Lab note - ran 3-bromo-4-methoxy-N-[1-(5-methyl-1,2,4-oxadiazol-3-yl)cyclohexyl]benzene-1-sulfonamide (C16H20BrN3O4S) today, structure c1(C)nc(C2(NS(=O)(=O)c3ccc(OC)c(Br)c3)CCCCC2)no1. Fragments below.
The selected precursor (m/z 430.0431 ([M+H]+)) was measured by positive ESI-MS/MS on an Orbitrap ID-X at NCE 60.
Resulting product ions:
43.0177, 75 | 57.0445, 135 | 79.0540, 258 | 81.0696, 1000 | 95.0601, 73 | 106.0649, 118 | 123.0915, 840 | 165.1024, 300
